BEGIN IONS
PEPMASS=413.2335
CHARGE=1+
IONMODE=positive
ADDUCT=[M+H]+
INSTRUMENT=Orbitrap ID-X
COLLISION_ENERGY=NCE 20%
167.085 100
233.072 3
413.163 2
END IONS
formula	C26H28N4O
precursor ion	C26H29N4O+
groups	amide; tertiary amine; benzene ring; piperazine; pyrimidine
smiles	Cc1cc(C(=O)N2CCN(C(c3ccccc3)c3ccccc3)CC2)nc(C2CC2)n1
